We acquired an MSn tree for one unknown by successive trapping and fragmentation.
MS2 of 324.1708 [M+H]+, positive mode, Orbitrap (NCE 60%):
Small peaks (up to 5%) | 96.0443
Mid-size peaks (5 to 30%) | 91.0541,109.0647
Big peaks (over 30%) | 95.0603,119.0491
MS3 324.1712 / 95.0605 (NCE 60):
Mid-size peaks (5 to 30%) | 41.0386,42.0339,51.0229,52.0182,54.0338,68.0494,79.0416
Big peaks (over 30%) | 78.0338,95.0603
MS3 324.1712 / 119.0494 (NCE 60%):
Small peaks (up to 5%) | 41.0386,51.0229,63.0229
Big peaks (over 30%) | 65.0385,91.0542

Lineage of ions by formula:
C19H22N3O2+, minus C14H15NO2 gives C5H7N2+
C19H22N3O2+, minus C11H15N3O gives C8H7O+
Candidate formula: C19H21N3O2. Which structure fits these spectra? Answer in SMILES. Cc1ccc(C(=O)N2CCCC(C(=O)Nc3ccncc3)C2)cc1. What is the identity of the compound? 1-(4-methylbenzoyl)-N-(pyridin-4-yl)piperidine-3-carboxamide.
